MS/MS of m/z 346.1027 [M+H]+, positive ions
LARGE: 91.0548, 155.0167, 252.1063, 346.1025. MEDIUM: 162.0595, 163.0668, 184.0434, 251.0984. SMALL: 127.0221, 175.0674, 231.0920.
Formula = C17H16FN3O2S
Diagnostic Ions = 91.0548 = benzyl/tropylium
Rdbe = 11
Smiles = c1(S(=O)(=O)NC)cccc(CNc2ccnc3c(F)cccc23)c1
Instrument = Bruker timsTOF Pro 2
Collision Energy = 40 eV
Ccs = 180.9
